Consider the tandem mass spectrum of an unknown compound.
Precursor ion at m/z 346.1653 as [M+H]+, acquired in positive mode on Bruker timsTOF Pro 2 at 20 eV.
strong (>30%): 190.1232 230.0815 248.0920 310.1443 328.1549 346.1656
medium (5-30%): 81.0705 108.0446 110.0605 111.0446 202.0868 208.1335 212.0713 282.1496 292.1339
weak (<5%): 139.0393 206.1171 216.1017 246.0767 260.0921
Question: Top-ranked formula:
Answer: C19H23NO5
Question: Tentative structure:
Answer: O=C(O)C1(C(=O)Nc2ccc(OC3CCCCC3O)cc2)CC=CC1
